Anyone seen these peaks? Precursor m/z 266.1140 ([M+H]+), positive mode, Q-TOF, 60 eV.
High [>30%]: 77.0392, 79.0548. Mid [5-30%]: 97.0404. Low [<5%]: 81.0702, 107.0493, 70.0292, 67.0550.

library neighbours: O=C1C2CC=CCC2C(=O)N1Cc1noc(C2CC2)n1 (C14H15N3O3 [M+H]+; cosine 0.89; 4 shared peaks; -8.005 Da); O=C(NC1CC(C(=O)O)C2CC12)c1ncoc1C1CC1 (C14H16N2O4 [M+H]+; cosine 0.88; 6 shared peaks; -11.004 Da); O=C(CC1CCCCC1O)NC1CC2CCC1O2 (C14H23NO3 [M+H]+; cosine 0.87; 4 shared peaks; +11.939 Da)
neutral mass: 265.1063
formula: C12H15N3O4
precursor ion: C12H16N3O4+
rdbe: 7
smiles: CC(NC(=O)C1(C(=O)O)CC=CCC1)c1ncon1
